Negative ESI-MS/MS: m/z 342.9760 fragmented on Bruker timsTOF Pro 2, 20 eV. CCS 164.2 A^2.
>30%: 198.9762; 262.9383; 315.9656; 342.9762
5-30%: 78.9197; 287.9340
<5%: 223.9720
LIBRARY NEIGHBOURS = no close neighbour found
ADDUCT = [M-H]-
FORMULA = C12H13BrN2O3S
FRAGMENTS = 315.9656 C11H11BrNO3S-, 287.9340 C9H7BrNO3S-, 262.9383 C8H8BrO3S-, 198.9762 C8H8BrO-, 78.9197 Br-
DIAGNOSTIC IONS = 78.9197 = bromide
GROUPS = methoxy, nitrile, sulfonamide, benzene ring, aryl bromide
SMILES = COc1ccc(Br)c(CS(=O)(=O)NC2(C#N)CC2)c1
